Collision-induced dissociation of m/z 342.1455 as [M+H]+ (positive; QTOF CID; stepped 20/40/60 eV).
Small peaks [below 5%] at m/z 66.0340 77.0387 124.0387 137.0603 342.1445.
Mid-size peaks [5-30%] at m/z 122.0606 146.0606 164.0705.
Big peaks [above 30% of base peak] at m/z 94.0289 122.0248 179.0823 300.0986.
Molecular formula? C18H19N3O4. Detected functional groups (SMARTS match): methoxy; benzene ring; pyridine. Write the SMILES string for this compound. COc1ccc(-c2noc(-c3ncccc3OC(C)C)n2)cc1OC. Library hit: 2-[3-(3,4-dimethoxyphenyl)-1,2,4-oxadiazol-5-yl]-3-(propan-2-yloxy)pyridine.
